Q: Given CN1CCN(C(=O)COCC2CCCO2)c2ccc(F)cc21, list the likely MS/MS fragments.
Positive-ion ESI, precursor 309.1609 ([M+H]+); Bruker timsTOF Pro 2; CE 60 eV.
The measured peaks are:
mz_array: [151.067,166.090,163.067,165.082,149.051,136.057,164.074,109.045,179.098,150.059,110.041,137.057,138.071,67.054,150.072,124.056,118.065,85.065,177.084,83.029]
intensity_array: [100,54,48,47,47,45,44,33,33,29,25,25,20,19,18,18,16,15,14,9]
annotation: ["C8H8FN2+","C9H11FN2+","C9H8FN2+","C9H10FN2+","C8H6FN2+","C8H7FN+","C9H9FN2+","C7H6F+","C10H12FN2+","C8H7FN2+","C6H5FN+",null,"C8H9FN+","C5H7+","C9H9FN+","C7H7FN+","C8H8N+","C5H9O+","C10H10FN2+",null]
Ion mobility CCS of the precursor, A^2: 170.7
